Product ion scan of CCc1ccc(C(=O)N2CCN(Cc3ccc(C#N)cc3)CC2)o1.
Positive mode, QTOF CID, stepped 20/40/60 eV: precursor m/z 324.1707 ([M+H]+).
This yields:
strong (>30%): 123.0444
medium (5-30%): 116.0498 166.0867 281.1291 324.1709
weak (<5%): 67.0544 108.0206 113.0712 192.1025 228.1136
